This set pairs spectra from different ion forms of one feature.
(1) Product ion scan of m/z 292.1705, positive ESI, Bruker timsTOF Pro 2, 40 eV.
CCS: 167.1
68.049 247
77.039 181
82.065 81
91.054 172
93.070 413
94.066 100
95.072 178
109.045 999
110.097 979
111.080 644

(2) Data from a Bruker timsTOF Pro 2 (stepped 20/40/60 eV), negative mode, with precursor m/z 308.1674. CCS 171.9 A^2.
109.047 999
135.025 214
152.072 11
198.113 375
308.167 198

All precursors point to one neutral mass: 309.1738 from 292.1705 as [M+H-H2O]+, 309.1747 from 308.1674 as [M-H]-.
{"formula": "C17H24FNO3", "fragments": "from the [M+H-H2O]+ precursor, 111.080 C7H11O+, 110.097 C7H12N+, 109.045 C7H6F+, 93.070 C7H9+, 68.049 C4H6N+", "smiles": "CCOC1CC(O)(CNC(=O)Cc2cccc(F)c2)C1(C)C"}
